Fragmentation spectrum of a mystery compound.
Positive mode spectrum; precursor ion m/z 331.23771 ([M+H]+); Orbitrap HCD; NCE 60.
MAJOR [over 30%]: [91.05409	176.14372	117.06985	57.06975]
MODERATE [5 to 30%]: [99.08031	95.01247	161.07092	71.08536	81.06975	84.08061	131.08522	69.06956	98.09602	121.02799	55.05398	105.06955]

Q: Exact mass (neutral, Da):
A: 330.2307
Q: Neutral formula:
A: C20H30N2O2
Q: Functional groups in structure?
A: amide, benzene ring, pyrrolidine
Q: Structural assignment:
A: CC(C)(C)CC(=O)NCC(=O)N1CCCC1CCc1ccccc1
